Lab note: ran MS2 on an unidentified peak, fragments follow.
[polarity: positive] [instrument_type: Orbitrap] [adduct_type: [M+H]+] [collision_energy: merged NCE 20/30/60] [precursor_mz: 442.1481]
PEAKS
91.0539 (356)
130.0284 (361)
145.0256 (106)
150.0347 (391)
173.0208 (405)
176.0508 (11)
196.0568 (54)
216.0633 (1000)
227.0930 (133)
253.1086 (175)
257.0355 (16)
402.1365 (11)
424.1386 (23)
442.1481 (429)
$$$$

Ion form [M+H]+; neutral M computed as 442.1481 - 1.0073 = 441.1408.
Q: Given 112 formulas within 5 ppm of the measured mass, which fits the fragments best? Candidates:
C16H20FN7O7 0.0 ppm, 99%
C22H26F3NOS2 +0.1 ppm, 99%
C22H18F3N5O2 -1.0 ppm, 100%
C17H24N5O7P -1.2 ppm, 99%
C13H20F4N9O2P -1.2 ppm, 100%
Result: C22H18F3N5O2 (-1.0 ppm, RDBE 15). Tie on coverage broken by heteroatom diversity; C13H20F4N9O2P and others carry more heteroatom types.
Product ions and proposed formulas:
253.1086 C14H13N4O+, loss of C8H6F3NO
227.0930 C12H11N4O+, loss of C10H8F3NO
216.0633 C10H9F3NO+, loss of C12H10N4O
173.0208 C8H4F3O+, loss of C14H15N5O
150.0347 C8H5FNO+, loss of C14H14F2N4O
130.0284 C8H4NO+, loss of C14H15F3N4O
91.0539 C7H7+, loss of C15H12F3N5O2; benzyl/tropylium
Fragment-to-structure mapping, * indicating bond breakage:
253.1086 *CCn1ncc2c(=O)n(Cc3ccccc3)cnc21
227.0930 *n1ncc2c(=O)n(Cc3ccccc3)cnc21
216.0633 *CCNC(=O)c1ccccc1C(F)(F)F
173.0208 *C(=O)c1ccccc1C(F)(F)F
The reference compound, O=C(NCCn1ncc2c(=O)n(Cc3ccccc3)cnc21)c1ccccc1C(F)(F)F, has the formula C22H18F3N5O2.
